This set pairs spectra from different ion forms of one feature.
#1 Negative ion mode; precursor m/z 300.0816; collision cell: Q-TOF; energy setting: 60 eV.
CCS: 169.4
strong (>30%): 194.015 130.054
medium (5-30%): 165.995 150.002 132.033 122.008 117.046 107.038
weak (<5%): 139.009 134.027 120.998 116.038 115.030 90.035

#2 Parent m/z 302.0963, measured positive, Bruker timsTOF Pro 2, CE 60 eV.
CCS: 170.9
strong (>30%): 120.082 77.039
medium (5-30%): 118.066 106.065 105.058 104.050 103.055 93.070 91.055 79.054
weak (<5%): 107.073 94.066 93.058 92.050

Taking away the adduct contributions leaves 301.0889 from 300.0816 as [M-H]-, 301.0890 from 302.0963 as [M+H]+.
FORMULA: C15H15N3O2S
FRAGMENTS: from the [M+H]+ precursor, 120.082 C8H10N+; 118.066 C8H8N+; 105.058 C7H7N+; 104.050 C7H6N+; 77.039 C6H5+
SMILES: CN(CC1=Nc2ccccc2S(=O)(=O)N1)c1ccccc1
